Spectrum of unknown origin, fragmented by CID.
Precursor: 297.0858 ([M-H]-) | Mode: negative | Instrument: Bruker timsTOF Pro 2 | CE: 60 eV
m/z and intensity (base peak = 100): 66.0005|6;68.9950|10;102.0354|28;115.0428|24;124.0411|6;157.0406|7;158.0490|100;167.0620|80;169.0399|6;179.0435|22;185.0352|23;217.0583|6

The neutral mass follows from [M-H]- as 297.0858 + 1.0073 = 298.0931 Da.
Q: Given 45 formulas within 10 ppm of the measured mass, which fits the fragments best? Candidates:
C14H13F3N2O2 +0.6 ppm, 100%
C12H10N8O2 +1.4 ppm, 97%
C9H11FN8O3 -2.5 ppm, 97%
C13H19N2O2PS +8.7 ppm, 100%
Candidate C14H13F3N2O2 preferred (+0.6 ppm, RDBE 8); candidates such as C13H19N2O2PS achieve the same coverage only with more heteroatom kinds.
How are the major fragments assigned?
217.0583 C12H7F2N2-, loss of C2H5FO2
185.0352 C10H5N2O2-, loss of C4H7F3
179.0435 C6H6F3N2O-, loss of C8H6O
169.0399 C10H5N2O-, loss of C4H7F3O
158.0490 C9H6N2O-, loss of C5H6F3O
157.0406 C9H5N2O-, loss of C5H7F3O
115.0428 C8H5N-, loss of C6H7F3NO2
68.9950 CF3-, loss of C13H12N2O2
Putative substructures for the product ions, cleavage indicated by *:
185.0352 *C(=O)Nc1nc(-c2ccccc2)co1
158.0490 *Nc1nc(-c2ccccc2)co1
157.0406 *Nc1nc(-c2ccccc2)co1
68.9950 *C(F)(F)F
Record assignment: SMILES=CC(C)(C(=O)Nc1nc(-c2ccccc2)co1)C(F)(F)F; formula=C14H13F3N2O2
